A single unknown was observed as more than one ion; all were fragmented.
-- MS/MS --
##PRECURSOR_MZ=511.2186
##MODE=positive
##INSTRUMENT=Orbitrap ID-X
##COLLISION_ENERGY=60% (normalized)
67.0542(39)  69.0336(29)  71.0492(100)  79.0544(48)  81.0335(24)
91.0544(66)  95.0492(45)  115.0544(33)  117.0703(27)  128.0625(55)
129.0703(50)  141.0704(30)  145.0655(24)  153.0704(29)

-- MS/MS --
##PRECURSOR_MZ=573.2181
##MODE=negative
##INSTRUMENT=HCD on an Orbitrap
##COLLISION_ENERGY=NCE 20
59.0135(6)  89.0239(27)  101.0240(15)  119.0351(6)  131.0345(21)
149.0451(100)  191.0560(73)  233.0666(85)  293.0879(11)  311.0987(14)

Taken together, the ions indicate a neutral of 528.2219 from 511.2186 as [M+H-H2O]+; 528.2199 from 573.2181 as [M+HCOO]-.
FORMULA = C25H36O12
FRAGMENTS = from the [M+H-H2O]+ precursor, 129.0703 C10H9+; 128.0625 C10H8+; 91.0544 C7H7+; 79.0544 C6H7+; 71.0492 C4H7O+
SMILES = OCC=CC#CC#CC=CCCC(CCO)OC1OC(CO)C(O)C(O)C1OC1OCC(O)C(O)C1O
NAME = Coreoside b
